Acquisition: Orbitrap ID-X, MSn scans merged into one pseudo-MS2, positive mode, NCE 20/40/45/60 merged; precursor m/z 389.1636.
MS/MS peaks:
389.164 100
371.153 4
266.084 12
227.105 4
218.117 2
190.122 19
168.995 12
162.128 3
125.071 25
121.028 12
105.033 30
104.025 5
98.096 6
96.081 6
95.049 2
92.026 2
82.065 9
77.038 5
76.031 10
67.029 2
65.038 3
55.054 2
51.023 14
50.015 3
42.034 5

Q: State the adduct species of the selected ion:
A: [M+H]+
Q: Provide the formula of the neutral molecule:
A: C19H24N4O3S
Q: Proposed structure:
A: c1(C)cc(C)nc(NC(=O)c2cccc(S(=O)(=O)N3CCCCCC3)c2)n1
